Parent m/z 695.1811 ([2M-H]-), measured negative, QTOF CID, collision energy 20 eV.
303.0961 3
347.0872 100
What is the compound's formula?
C17H17FN2O3S
Q: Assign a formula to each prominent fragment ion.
347.0872 C17H16FN2O3S-
